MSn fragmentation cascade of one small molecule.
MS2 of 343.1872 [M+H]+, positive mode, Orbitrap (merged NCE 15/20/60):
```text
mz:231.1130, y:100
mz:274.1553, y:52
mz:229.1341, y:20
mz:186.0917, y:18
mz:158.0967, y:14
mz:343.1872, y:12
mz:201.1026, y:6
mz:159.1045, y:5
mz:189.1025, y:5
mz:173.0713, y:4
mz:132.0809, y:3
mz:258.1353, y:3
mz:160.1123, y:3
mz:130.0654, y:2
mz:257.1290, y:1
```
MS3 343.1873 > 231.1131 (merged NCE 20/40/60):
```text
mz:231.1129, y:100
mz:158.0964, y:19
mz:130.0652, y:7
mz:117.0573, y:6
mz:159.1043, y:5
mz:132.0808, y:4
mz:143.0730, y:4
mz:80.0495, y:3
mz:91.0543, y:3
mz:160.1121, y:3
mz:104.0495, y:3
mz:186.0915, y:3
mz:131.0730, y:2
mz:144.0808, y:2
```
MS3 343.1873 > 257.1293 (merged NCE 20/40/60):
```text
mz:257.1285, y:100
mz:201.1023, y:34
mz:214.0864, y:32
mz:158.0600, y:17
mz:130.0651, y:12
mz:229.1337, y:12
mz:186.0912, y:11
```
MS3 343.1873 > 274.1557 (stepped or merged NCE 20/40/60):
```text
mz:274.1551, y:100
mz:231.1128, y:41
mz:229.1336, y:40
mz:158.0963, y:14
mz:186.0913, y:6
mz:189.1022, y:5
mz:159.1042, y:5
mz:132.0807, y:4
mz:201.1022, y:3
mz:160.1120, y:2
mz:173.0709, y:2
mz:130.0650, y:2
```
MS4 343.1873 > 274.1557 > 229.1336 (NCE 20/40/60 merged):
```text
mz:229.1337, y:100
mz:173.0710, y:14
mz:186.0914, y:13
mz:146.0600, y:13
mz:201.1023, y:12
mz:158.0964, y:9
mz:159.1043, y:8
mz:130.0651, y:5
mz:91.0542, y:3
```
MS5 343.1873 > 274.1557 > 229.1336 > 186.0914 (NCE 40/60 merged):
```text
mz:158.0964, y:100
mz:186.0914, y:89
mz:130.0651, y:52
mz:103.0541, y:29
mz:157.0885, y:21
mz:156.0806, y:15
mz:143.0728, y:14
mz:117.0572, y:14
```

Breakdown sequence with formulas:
C17H23N6O2+ -(C4H8N4)-> C13H15N2O2+
C17H23N6O2+ -(C2H6N4)-> C15H17N2O2+
C17H23N6O2+ -(C2H3N3)-> C15H20N3O2+ -(CH3NO)-> C14H17N2O+ -(C2H5N)-> C12H12NO+
1. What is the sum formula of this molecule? C17H22N6O2
2. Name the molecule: 1-(4-{[2-(1H-1,2,4-triazol-1-yl)ethyl]carbamoyl}phenyl)piperidine-3-carboxamide
3. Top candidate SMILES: NC(=O)C1CCCN(c2ccc(C(=O)NCCn3cncn3)cc2)C1
